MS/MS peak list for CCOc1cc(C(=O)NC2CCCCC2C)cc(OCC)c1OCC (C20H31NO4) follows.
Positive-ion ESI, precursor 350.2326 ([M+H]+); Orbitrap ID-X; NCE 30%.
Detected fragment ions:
55.0542/7 [C4H7+] 97.1011/18 [C7H13+]
109.0284/9 127.0389/13
137.0596/17 155.0702/45
183.1016/100 [C10H15O3+] 211.1329/44 [C12H19O3+]
237.1123/11 [C13H17O4+] 254.1386/37 [C13H20NO4+]
350.2322/54 [C20H32NO4+]
